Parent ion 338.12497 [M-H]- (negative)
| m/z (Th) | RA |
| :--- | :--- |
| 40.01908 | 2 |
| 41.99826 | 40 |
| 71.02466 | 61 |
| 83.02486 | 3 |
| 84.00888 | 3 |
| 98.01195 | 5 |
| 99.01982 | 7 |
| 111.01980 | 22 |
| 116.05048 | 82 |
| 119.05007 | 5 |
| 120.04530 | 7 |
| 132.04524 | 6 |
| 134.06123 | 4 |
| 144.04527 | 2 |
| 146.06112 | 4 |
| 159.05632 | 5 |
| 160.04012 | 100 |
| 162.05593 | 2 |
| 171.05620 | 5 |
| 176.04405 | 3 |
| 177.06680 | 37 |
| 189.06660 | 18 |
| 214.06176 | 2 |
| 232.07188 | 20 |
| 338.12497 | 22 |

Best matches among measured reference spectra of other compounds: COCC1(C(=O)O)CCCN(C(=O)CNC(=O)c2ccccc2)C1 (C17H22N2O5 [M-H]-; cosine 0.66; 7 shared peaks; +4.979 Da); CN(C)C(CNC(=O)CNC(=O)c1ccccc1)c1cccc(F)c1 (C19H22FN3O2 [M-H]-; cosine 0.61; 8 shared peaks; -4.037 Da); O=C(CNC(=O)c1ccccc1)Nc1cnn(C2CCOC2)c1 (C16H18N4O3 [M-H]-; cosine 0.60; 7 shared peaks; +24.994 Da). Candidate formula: C17H17N5O3. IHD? 12. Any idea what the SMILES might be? c1ccc(C(=O)NCC(=O)NCc2nc(-c3cccn3C)no2)cc1. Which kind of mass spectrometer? Orbitrap ID-X, MSn scans merged into one pseudo-MS2. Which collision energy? NCE 20/30/40/60 merged.
